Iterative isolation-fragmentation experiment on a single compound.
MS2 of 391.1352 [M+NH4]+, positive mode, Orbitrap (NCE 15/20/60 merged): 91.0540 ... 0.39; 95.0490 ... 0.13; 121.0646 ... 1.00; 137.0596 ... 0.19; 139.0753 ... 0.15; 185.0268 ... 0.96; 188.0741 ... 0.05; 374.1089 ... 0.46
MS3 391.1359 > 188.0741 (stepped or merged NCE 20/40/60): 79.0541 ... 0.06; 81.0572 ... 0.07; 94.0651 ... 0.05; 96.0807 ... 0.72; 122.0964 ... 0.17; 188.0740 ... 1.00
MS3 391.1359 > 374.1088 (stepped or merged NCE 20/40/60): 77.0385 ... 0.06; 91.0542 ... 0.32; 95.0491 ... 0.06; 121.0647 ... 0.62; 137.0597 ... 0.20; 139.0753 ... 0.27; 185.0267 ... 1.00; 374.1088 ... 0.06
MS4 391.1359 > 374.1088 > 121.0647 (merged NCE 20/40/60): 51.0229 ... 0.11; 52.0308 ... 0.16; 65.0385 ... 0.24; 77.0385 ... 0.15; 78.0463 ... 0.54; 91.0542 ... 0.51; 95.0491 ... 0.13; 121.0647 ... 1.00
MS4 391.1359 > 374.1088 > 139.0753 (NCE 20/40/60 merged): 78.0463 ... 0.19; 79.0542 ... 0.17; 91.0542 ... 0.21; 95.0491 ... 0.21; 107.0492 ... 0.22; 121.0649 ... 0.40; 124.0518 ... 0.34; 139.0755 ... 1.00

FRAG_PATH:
C16H27N2O5S2+ -(C8H13NO3S)-> C8H14NO2S+
C16H27N2O5S2+ -(H3N)-> C16H24NO5S2+ -(C8H15NO4S2)-> C8H9O+
{"formula": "C16H23NO5S2", "smiles": "COc1ccc(S(=O)(=O)N2CCCC3(CCS(=O)(=O)C3)C2)c(C)c1"}
